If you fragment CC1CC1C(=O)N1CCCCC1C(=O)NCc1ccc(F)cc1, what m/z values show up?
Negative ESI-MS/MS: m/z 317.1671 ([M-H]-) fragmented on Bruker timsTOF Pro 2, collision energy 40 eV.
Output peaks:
# peak_mz | int | Ion
95.030 | 713 | C6H4F-
164.048 | 21 | 
192.103 | 651 | C11H14NO2-
235.126 | 999 | 
317.164 | 39 | C18H22FN2O2-
CCS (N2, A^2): 178.4
